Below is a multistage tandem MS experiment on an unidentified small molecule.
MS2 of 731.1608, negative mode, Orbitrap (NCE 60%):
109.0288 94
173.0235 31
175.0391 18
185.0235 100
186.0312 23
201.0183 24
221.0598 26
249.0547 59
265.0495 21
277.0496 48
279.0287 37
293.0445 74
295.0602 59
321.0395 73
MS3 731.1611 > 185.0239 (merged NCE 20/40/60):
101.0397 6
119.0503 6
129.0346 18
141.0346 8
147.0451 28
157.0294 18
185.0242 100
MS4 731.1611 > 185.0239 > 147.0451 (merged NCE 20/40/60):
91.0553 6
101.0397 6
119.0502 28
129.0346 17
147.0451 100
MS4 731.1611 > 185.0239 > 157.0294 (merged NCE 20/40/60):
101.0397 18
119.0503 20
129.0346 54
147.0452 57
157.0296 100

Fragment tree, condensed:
C37H31O16- -(C26H26O13)-> C11H5O3- -(CO)-> C10H5O2-
{"adduct": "[M-H]-", "formula": "C37H32O16", "smiles": "COC(=O)C(Cc1ccc(O)c(O)c1)OC(=O)C=Cc1ccc(O)c2c1C(C(=O)OC(Cc1ccc(O)c(O)c1)C(=O)O)C(c1ccc(O)c(O)c1)O2", "name": "9'-Methyl lithospermate B"}
